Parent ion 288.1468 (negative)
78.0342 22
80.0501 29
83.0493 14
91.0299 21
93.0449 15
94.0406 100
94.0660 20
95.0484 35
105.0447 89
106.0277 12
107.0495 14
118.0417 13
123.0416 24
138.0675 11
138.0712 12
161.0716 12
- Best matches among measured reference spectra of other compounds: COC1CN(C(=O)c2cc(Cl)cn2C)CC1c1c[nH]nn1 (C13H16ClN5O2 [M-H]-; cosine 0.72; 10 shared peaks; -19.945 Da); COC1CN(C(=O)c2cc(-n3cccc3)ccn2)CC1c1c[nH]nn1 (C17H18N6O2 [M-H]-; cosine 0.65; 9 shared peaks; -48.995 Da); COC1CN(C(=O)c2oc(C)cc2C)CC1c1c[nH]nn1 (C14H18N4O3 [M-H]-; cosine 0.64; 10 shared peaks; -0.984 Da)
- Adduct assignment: [M-H]-
- Proposed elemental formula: C14H19N5O2
- What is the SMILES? COC1CN(C(=O)c2c(C)ccn2C)CC1c1c[nH]nn1
- Instrument: Bruker timsTOF Pro 2
- Energy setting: 60 eV
- Collision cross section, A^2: 179.8
